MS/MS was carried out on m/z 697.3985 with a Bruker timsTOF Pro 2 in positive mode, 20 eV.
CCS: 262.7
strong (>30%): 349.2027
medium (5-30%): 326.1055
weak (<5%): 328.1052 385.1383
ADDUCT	[2M+H]+
FORMULA	C21H24N4O
FRAGMENTS	349.2027 C21H25N4O+
